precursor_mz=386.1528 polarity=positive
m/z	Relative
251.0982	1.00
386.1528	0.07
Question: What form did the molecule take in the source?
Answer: [M+H]+
Question: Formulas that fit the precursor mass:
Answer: C21H16FN7 (+1.0 ppm), C15H26F2NO6P (-2.7 ppm), C28H19NO (-3.0 ppm); 54 CHNOPSFCl formulas within 5 ppm
Question: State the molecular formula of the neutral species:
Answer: C21H16FN7
Question: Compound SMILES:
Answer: c1(-c2ccccn2)nc2cc(F)ccc2cc1C(C)Nc1ncnc2nc[nH]c12
Question: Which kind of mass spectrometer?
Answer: Orbitrap ID-X
Question: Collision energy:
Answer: NCE 20%
